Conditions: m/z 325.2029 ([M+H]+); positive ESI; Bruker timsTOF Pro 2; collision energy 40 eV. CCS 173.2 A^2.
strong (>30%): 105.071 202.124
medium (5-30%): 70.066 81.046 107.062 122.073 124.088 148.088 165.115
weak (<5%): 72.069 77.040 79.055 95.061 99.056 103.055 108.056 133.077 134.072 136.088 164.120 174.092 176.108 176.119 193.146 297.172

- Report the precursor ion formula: C19H25N4O+
- What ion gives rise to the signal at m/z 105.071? C8H9+
- Any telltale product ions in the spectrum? 70.066 = pyrrolinium (proline/pyrrolidine immonium)
- Composition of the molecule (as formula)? C19H24N4O
- Which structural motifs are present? amide, tertiary amine, benzene ring, pyrrolidine, pyrimidine
- Output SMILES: Cc1ccc(CC(=O)N2CCC(N(C)Cc3ncccn3)C2)cc1
- Molecule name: 1-(3-{methyl[(pyrimidin-2-yl)methyl]amino}pyrrolidin-1-yl)-2-(4-methylphenyl)ethan-1-one
